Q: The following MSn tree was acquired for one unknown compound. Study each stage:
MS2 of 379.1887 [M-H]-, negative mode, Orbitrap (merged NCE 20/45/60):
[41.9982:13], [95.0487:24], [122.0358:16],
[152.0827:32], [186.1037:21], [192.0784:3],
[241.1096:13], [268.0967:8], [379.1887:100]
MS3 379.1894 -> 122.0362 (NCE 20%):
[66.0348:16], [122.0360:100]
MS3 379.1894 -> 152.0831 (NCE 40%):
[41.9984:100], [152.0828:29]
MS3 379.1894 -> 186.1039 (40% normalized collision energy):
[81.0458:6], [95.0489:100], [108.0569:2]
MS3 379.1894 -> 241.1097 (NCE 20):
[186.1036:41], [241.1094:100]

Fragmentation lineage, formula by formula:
C20H23N6O2- -(C15H19N3O)-> C5H4N3O-
C20H23N6O2- -(C13H13N3O)-> C7H10N3O-
C20H23N6O2- -(C9H11N3O2)-> C11H12N3-
formula: C20H24N6O2
smiles: O=C(Cn1nc2n(c1=O)CCCCC2)Nc1cc(C)nn1Cc1ccccc1
